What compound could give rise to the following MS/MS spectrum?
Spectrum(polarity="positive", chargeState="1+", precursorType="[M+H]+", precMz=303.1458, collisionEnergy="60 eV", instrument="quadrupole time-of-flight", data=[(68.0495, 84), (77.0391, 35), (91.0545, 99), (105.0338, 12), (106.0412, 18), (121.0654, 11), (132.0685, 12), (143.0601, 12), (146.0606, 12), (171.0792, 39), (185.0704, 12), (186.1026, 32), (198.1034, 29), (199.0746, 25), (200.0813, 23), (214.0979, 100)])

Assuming [M+H]+, what neutral mass results? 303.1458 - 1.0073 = 302.1385 Da.
Formula: C15H18N4O3, +2.1 ppm, RDBE 9 (one of 33 candidates at 10 ppm).
Main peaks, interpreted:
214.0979 C12H12N3O+, loss of C3H7NO2
200.0813 C11H10N3O+, loss of C4H9NO2
198.1034 C12H12N3+, loss of C3H7NO3
186.1026 C11H12N3+, loss of C4H7NO3
91.0545 C7H7+, loss of C8H12N4O3
77.0391 C6H5+, loss of C9H14N4O3; phenyl
68.0495 C4H6N+, loss of C11H13N3O3
Interpreted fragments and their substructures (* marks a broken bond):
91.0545 *c1ccc(C)c(*)c1
68.0495 *CNC1(*)CC1
These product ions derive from COc1cc(-c2noc(CNC3(C(N)=O)CC3)n2)ccc1C, molecular formula C15H18N4O3.
